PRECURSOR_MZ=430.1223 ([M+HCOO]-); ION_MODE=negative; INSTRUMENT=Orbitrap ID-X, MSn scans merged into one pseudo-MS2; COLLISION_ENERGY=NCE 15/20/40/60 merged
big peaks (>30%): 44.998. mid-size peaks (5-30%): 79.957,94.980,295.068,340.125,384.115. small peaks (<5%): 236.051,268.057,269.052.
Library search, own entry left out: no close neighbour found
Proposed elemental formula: C20H17F2N3O3
MS2 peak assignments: 384.115 C20H16F2N3O3-; 340.125 C19H16F2N3O-; 44.998 CHO2-
SMILES: O=C(O)c1cn(-c2ccc(F)cc2)c2cc(N3CCNCC3)c(F)cc2c1=O
Identify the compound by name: Sarafloxacin
